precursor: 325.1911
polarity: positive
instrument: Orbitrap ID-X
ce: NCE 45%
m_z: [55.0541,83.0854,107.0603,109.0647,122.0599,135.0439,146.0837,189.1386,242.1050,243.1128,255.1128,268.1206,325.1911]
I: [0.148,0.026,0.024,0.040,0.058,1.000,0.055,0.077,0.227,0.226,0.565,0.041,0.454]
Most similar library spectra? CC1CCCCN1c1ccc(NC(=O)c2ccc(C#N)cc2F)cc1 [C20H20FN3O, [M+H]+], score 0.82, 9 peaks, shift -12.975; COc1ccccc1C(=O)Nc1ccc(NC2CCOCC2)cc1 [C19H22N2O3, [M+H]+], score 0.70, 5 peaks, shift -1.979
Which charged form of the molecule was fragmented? [M+H]+
What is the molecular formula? C20H24N2O2
Write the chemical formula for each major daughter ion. 255.1128 C15H15N2O2+; 243.1128 C14H15N2O2+; 242.1050 C14H14N2O2+; 189.1386 C12H17N2+; 146.0837 C9H10N2+; 135.0439 C8H7O2+; 122.0599 C7H8NO+; 55.0541 C4H7+
Structure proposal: COc1ccc(C(=O)Nc2ccc(N3CCCCC3C)cc2)cc1
